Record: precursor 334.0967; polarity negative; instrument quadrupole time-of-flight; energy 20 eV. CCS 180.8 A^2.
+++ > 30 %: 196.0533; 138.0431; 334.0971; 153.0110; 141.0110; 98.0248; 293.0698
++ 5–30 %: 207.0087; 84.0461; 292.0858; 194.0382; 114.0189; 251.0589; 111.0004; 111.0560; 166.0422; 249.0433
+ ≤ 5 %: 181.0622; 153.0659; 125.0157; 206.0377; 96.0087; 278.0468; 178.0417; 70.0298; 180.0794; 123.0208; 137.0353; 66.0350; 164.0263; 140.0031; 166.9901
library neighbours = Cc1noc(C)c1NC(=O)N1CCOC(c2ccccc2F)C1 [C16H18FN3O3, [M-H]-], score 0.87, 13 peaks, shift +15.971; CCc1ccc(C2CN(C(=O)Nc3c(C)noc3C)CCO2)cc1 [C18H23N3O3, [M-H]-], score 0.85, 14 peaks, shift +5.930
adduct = [M-H]-
neutral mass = 335.1037
formula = C16H18ClN3O3
precursor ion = C16H17ClN3O3-
fragments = 293.0698 C14H14ClN2O3-; 196.0533 C10H11ClNO-; 153.0110 C8H6ClO-; 141.0110 C7H6ClO-; 98.0248 C4H4NO2-
smiles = n1oc(C)c(NC(=O)N2CCOC(c3ccccc3Cl)C2)c1C
